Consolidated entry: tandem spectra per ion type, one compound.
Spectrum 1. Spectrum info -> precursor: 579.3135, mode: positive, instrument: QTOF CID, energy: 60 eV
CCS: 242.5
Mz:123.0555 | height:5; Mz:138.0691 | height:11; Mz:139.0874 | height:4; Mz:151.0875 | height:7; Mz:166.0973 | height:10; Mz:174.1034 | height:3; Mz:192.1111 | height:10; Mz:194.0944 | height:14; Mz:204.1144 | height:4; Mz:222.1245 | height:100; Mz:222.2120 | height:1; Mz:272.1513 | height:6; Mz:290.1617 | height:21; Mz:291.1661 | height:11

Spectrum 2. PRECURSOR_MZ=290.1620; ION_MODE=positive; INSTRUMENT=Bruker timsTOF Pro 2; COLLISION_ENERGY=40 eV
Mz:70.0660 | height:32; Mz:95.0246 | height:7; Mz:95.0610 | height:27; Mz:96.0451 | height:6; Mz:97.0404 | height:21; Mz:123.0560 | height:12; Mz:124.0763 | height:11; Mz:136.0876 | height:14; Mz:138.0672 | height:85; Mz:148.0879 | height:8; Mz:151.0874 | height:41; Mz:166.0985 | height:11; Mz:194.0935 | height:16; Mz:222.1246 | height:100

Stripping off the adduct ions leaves 289.1531 from 579.3135 as [2M+H]+; 289.1547 from 290.1620 as [M+H]+.
Formula: C14H19N5O2. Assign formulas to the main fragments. from the [2M+H]+ precursor, 290.1617 C14H20N5O2+; 272.1513 C14H18N5O+; 222.1245 C11H16N3O2+; 166.0973 C8H12N3O+; 151.0875 C8H11N2O+. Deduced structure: CCc1nc(C2CCCN2C(=O)CCn2ccnc2)no1.
